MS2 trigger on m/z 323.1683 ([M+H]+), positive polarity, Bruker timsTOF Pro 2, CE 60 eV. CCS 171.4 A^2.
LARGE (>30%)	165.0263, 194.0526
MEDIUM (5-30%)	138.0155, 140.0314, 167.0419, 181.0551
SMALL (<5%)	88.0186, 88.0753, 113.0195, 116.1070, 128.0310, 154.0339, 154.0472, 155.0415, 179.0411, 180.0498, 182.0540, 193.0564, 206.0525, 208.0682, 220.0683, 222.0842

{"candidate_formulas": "C18H24ClFN2 (-0.6 ppm), C16H20F2N4O (+1.6 ppm), C15H25ClF2N2O (-4.1 ppm), C17H29Cl2F (-6.2 ppm); 31 CHNOPSFCl formulas within 10 ppm", "formula": "C16H20F2N4O", "groups": "alcohol, tertiary amine, benzene ring, aryl fluoride", "smiles": "CC(CO)N1CCCN(c2cnc3cc(F)c(F)cc3n2)CC1"}
